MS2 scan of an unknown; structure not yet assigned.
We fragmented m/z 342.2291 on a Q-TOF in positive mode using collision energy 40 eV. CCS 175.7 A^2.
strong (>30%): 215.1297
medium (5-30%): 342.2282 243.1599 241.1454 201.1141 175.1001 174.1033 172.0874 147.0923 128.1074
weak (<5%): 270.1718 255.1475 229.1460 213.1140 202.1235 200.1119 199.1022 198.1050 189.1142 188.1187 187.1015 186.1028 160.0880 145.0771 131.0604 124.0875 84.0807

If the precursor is [M+H]+, then M = 342.2291 - 1.0073 = 341.2218 Da.
Candidates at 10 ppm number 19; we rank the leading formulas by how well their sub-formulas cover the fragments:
C19H27N5O +0.8 ppm, 96%
C16H28FN5O2 -2.6 ppm, 86%
C17H32N3O2P -4.1 ppm, 82%
C18H32ClN3O -4.6 ppm, 77%
C16H33F2NO2S +5.3 ppm, 72%
Consensus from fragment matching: C19H27N5O (+0.8 ppm error, RDBE 9).
Which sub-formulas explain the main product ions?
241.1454 C14H17N4+, loss of C5H11NO
215.1297 C12H15N4+, loss of C7H13NO
174.1033 C10H12N3+, loss of C9H16N2O
172.0874 C10H10N3+, loss of C9H18N2O
128.1074 C7H14NO+, loss of C12H14N4
Rough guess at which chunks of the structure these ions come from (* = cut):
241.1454 *CCN(CC*)c1ccc(-n2nc(C)cc2C)cn1
174.1033 *c1ccc(-n2nc(C)cc2C)cn1
172.0874 *c1ccc(-n2nc(C)cc2C)cn1
The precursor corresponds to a C19H27N5O species with structure Cc1cc(C)n(-c2ccc(N3CCN(CC4CCOC4)CC3)nc2)n1.
